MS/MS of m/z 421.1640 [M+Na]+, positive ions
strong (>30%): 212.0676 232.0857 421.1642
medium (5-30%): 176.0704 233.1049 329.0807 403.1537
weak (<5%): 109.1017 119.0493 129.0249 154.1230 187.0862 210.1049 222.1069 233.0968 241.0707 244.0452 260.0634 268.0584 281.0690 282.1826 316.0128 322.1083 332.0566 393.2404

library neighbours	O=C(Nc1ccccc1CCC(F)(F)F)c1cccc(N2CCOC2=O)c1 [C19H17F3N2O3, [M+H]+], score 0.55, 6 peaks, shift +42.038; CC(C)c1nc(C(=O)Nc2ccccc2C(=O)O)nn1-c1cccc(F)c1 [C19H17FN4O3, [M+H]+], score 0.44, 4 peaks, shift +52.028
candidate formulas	C24H22N4O2 (+1.3 ppm), C16H27ClN8S (-5.1 ppm), C21H26N4O2S (-7.2 ppm); 102 CHNOPSFCl formulas within 10 ppm
formula	C24H22N4O2
neutral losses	H2O (water) to 403.1537
smiles	O=C(CCCNC(=O)c1ccccc1)Nc1ccccc1-c1nc2ccccc2[nH]1
instrument	Bruker timsTOF Pro 2
collision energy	40 eV
ccs	199.2
